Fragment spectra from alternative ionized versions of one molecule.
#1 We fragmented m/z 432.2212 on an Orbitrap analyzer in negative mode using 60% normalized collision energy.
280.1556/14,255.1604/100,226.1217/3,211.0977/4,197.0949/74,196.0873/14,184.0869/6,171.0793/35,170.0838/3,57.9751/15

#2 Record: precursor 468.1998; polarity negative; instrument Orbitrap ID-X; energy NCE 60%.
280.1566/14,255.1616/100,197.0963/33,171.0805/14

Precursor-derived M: 433.2285 from 432.2212 as [M-H]-; 433.2304 from 468.1998 as [M+Cl]-.
FORMULA: C25H31N5S
FRAGMENTS: from the [M-H]- precursor, 255.1604 C15H19N4-; 197.0949 C12H11N3-; 196.0873 C12H10N3-; 171.0793 C10H9N3-; 57.9751 CNS-
SMILES: Cc1cccc(CCNC(=S)Nc2ccc3nc(N4CCN(C)CC4)cc(C)c3c2)c1
NAME: 3-[4-METHYL-2-(4-METHYLPIPERAZIN-1-YL)QUINOLIN-6-YL]-1-[2-(3-METHYLPHENYL)ETHYL]THIOUREA
